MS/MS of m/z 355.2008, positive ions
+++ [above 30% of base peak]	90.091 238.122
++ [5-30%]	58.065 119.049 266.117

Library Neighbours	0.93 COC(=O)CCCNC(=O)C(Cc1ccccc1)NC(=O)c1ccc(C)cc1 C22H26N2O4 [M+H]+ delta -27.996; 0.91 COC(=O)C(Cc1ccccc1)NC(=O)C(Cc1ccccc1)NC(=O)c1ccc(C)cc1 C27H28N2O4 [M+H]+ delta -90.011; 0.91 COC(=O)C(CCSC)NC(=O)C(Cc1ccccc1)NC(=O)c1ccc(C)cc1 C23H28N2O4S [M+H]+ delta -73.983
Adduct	[M+H]+
Formula	C21H26N2O3
Precursor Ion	C21H27N2O3+
Fragments	238.122 C16H16NO+, 119.049 C8H7O+, 90.091 C4H12NO+
Smiles	c1ccccc1CC(NC(=O)c1ccc(C)cc1)C(=O)NCCCOC
Instrument	Orbitrap ID-X
Collision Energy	20% (normalized)
